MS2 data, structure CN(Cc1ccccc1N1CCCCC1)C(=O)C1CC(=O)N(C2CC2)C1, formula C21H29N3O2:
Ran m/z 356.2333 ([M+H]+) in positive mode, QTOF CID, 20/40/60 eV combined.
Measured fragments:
'91.054','5'[C7H7+]  '117.057','2'[C8H7N+]  '118.065','15'[C8H8N+]  '130.066','3'[C9H8N+]  '131.073','6'[C9H9N+]  '146.097','19'[C10H12N+]  '174.128','100'[C12H16N+]  '195.113','6'[C10H15N2O2+]  '356.234','48'[C21H30N3O2+]
Collision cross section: 180.3
